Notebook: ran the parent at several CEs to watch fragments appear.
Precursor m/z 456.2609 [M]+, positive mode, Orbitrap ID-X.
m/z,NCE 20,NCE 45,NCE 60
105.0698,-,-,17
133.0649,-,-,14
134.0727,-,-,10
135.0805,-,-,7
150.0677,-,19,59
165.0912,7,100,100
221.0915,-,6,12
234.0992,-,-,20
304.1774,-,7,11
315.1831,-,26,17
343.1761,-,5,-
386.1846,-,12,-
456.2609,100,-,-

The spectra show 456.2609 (C24H34N5O4+) as the strongest signal at low energy, with 165.0912 (C10H13O2+) taking its place at high energy.
FORMULA	C24H34N5O4+
SMILES	COc1ccc(CC[N+]2=C3N=C4C(C(=O)N(CCC(C)C)C(=O)N4C)N3CCC2)cc1OC
